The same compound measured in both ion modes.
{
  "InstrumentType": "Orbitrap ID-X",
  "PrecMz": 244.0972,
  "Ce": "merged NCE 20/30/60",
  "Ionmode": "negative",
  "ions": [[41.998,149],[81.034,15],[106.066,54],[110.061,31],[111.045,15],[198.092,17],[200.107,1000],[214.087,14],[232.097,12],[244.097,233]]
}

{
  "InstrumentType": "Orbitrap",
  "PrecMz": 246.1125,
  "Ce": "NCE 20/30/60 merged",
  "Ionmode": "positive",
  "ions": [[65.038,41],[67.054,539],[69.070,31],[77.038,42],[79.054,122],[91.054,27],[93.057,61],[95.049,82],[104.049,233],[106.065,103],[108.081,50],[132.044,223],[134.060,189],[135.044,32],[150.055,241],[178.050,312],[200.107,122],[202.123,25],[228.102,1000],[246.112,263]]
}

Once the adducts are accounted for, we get 245.1045 from 244.0972 as [M-H]-; 245.1052 from 246.1125 as [M+H]+.
{"formula": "C14H15NO3", "fragments": "from the [M-H]- precursor, 200.107 C13H14NO-, 110.061 C6H8NO-, 106.066 C7H8N-, 41.998 CNO-", "smiles": "c1cc(NC(=O)C2CC=CC2)cc(C(=O)O)c1C"}
